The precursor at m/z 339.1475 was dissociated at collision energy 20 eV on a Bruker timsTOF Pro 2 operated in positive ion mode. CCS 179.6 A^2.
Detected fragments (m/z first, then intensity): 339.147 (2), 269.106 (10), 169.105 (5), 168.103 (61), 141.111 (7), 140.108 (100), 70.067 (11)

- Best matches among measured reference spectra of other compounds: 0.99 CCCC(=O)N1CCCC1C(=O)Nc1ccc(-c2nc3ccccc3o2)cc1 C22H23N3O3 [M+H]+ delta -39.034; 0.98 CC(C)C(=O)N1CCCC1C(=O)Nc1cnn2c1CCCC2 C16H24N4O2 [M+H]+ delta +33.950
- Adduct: [M+H]+
- What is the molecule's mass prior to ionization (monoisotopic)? 338.1397
- Elemental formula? C17H23ClN2O3
- Parent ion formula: C17H24ClN2O3+
- For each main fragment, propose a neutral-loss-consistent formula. 269.106 C13H18ClN2O2+, 168.103 C9H14NO2+, 140.108 C8H14NO+, 70.067 C4H8N+
- Anyone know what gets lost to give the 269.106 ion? C4H6O
- Substructures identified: amide; benzene ring; pyrrolidine; aryl chloride
- Structure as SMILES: CC(C)C(=O)N1CCCC1C(=O)NCCOc1ccc(Cl)cc1
